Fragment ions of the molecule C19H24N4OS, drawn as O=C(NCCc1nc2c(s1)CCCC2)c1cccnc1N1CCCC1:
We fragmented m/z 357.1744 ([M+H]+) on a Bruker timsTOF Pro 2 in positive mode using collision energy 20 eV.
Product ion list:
strong (>30%): 357.175 [C19H25N4OS+] 175.087 [C10H11N2O+]
medium (5-30%): 192.114 [C10H14N3O+] 166.069 [C9H12NS+]
weak (<5%): 157.076 [C10H9N2+] 149.108 [C9H13N2+]
